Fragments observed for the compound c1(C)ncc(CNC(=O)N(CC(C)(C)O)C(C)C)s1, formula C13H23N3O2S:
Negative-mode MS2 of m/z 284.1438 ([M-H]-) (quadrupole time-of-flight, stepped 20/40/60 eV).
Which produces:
98.007 741
111.987 999
114.092 73
130.124 57
153.012 36
226.100 210
226.103 111
284.146 283
Collision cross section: 171.2
